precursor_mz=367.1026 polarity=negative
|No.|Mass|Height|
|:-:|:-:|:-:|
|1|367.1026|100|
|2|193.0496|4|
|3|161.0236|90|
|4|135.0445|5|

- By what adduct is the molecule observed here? [M-H]-
- Suggest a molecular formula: C17H20O9
- Can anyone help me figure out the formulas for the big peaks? 193.0496 C10H9O4-; 161.0236 C9H5O3-; 135.0445 C8H7O2-
- npclassifier: Shikimates and Phenylpropanoids; Phenylpropanoids (C6-C3)
- Inferred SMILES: COC(=O)C1(O)CC(O)C(O)C(OC(=O)C=Cc2ccc(O)c(O)c2)C1
- What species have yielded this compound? Sinoadina racemosa, Chimarrhis turbinata, Centaurea bracteata and others
- Instrument: Orbitrap ID-X
- Which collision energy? NCE 20%
